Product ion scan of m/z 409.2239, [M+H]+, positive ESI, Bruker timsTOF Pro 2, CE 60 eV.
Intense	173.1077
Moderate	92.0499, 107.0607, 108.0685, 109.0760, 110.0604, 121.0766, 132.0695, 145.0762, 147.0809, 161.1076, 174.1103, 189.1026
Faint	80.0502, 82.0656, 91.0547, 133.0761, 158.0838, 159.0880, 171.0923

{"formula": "C23H28N4O3", "fragments": "173.1077 C11H13N2+; 147.0809 C10H11O+; 110.0604 C6H8NO+; 107.0607 C6H7N2+; 92.0499 C6H6N+", "groups": "amide; methoxy; benzene ring; pyridine; piperidine", "smiles": "COc1ccc2c(c1)C(C(=O)NCc1cccnc1N1CCC(C(N)=O)CC1)CC2", "name": "1-(3-{[(6-methoxy-2,3-dihydro-1H-inden-1-yl)formamido]methyl}pyridin-2-yl)piperidine-4-carboxamide"}
